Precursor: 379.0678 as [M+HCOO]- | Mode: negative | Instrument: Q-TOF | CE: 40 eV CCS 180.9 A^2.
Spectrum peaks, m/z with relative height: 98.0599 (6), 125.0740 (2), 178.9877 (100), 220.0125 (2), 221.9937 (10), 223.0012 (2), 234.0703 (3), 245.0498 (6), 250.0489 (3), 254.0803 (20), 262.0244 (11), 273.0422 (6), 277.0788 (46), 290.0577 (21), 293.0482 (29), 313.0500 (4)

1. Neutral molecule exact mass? 334.0696
2. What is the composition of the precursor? C15H15ClF3N2O4-
3. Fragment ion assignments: 293.0482 C14H11ClFN2O2-, 277.0788 C14H11F2N2O2-, 262.0244 C14H7ClF2N-, 254.0803 C13H11F3NO-, 178.9877 C7H3ClF3-
4. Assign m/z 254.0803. C13H11F3NO-
5. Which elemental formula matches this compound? C14H14ClF3N2O2
6. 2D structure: CC1CN(C(=O)c2cc(Cl)cc(C(F)(F)F)c2)CC1C(N)=O
